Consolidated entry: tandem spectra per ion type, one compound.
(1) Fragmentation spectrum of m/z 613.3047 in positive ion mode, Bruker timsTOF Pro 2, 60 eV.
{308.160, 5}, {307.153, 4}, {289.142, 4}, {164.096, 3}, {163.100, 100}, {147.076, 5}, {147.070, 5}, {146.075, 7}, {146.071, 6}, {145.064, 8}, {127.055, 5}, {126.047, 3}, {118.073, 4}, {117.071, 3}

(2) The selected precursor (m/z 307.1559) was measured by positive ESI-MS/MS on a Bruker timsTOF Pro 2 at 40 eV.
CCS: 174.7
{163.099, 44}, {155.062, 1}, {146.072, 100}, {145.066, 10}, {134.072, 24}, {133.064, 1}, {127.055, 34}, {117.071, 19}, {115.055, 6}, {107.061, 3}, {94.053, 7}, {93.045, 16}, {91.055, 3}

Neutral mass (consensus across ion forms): 306.1487 from 613.3047 as [2M+H]+, 306.1486 from 307.1559 as [M+H]+
{"formula": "C18H18N4O", "fragments": "from the [2M+H]+ precursor, 163.100 C8H11N4+, 147.070 C9H9NO+, 146.075 C10H10O+, 146.071 C8H8N3+, 127.055 C10H7+", "smiles": "O=C(NCCc1nnc2ccccn12)C1CC1c1ccccc1"}
